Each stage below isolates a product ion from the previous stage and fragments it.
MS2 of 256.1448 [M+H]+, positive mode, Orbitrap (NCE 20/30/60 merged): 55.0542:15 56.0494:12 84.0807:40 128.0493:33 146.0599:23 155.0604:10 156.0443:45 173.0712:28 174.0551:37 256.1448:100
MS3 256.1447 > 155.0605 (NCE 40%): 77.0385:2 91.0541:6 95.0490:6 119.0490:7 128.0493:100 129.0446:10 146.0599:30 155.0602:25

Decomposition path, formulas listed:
C15H18N3O+ -(C5H11NO)-> C10H7N2+
FORMULA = C15H17N3O
SMILES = O=C(NC1CCNCC1)c1cccc2cccnc12
